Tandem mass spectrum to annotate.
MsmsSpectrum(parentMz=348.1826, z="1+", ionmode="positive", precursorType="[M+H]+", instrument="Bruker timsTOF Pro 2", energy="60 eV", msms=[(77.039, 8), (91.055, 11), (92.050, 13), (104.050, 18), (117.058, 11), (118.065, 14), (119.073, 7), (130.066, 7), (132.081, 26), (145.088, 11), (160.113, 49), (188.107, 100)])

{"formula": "C20H21N5O", "groups": "amide, aniline nitrogen, benzene ring, piperidine", "smiles": "O=C(Nc1ccc(-c2nnc[nH]2)cc1)c1ccc(N2CCCCC2)cc1", "name": "4-(piperidin-1-yl)-N-[4-(4H-1,2,4-triazol-3-yl)phenyl]benzamide"}
